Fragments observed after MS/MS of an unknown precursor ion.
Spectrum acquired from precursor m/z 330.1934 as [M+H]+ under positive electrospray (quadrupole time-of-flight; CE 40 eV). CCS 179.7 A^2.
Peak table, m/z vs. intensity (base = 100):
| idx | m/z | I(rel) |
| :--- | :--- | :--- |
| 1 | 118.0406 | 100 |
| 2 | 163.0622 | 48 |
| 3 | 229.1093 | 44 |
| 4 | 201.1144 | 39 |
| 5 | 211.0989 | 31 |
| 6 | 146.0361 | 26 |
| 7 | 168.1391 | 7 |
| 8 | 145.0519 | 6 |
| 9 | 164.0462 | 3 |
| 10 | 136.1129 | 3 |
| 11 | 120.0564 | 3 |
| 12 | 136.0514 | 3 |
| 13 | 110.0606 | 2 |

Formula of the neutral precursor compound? C17H23N5O2. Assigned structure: O=C(c1cnc(C)nc1C)N1CCCC(c2nnc(CC)o2)C1C. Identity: 5-[(2S,3S)-3-(5-ethyl-1,3,4-oxadiazol-2-yl)-2-methylpiperidine-1-carbonyl]-2,4-dimethylpyrimidine.
